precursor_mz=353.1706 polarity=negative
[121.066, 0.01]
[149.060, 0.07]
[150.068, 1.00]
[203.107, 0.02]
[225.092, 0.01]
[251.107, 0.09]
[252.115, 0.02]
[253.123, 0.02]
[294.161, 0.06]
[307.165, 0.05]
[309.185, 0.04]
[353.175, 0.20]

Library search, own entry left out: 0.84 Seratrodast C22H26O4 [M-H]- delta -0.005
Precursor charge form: [M+HCOO]-
Candidate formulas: C10H25N6O3P (-0.6 ppm), C9H21FN8O3 (+1.1 ppm), C15H27F2O2P (+2.3 ppm), C16H24N2O4 (-3.9 ppm), C14H23F3N2O2 (+4.0 ppm); 10 CHNOPSFCl formulas within 5 ppm
Formula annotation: C16H24N2O4
MS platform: Orbitrap ID-X, MSn scans merged into one pseudo-MS2
CE: NCE 20/30/40/60 merged
